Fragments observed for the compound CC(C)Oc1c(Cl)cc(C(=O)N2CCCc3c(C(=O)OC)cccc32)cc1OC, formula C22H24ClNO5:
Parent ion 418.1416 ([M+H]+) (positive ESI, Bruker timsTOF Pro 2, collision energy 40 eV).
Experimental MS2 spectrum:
+++, 30-100%: 185.001
++, 5-30%: 160.076,186.055,190.050,192.102,376.097
+, 0-5%: 142.065,157.005,158.061,174.092,218.082
